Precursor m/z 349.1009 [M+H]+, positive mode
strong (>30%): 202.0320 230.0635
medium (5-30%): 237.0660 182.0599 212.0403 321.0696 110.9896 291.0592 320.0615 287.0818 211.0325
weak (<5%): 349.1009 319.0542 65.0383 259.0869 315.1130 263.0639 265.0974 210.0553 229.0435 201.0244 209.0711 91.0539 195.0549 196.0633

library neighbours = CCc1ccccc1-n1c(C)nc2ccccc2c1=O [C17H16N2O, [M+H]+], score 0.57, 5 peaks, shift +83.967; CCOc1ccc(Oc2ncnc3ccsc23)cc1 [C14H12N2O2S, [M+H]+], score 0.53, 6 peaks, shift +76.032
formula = C20H16N2O2S
groups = benzene ring; thiophene; pyrimidine
smiles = CCOc1ccc(-n2c(-c3cccs3)nc3ccccc3c2=O)cc1
name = 3-(4-ethoxyphenyl)-2-(2-thienyl)-4(3H)-quinazolinone
instrument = Orbitrap ID-X
collision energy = 60% (normalized)
